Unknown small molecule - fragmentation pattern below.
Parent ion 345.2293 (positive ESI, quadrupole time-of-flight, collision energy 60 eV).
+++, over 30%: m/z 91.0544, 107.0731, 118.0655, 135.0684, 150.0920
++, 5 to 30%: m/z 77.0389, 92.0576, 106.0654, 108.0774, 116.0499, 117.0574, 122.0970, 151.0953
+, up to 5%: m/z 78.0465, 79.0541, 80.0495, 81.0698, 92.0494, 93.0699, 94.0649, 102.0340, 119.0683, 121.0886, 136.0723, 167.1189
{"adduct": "[M+H]+", "fragments": "150.0920 C9H12NO+, 122.0970 C8H12N+, 118.0655 C8H8N+, 117.0574 C8H7N+, 116.0499 C8H6N+, 107.0731 C7H9N+, 106.0654 C7H8N+, 91.0544 C7H7+", "formula": "C19H28N4O2", "smiles": "COc1cc(C)c(CNCC2CCCOC2c2ccnn2C)c(C)n1"}
